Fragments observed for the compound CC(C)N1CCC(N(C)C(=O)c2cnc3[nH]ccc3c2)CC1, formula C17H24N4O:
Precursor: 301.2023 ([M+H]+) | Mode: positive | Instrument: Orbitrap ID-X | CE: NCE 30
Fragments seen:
(84.080 7) <C5H10N+>;(126.127 100) <C8H16N+>;(145.039 36) <C8H5N2O+>;(301.202 17) <C17H25N4O+>
